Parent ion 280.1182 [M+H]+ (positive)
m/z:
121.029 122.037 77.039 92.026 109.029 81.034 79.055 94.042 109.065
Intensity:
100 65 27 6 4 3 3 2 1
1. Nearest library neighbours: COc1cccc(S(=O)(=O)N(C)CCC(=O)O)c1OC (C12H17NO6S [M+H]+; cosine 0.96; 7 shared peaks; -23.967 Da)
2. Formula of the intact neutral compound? C14H17NO5
3. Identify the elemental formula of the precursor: C14H18NO5+
4. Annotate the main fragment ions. 122.037 C7H6O2+; 121.029 C7H5O2+; 77.039 C6H5+
5. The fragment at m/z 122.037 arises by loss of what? C7H12NO3
6. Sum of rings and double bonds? 7
7. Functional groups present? carboxylic acid; amide; methoxy; benzene ring
8. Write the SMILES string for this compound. COc1ccccc1OCC(=O)N(CC(=O)O)C1CC1
9. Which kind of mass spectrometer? Bruker timsTOF Pro 2
10. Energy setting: 60 eV
11. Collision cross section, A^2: 161.1
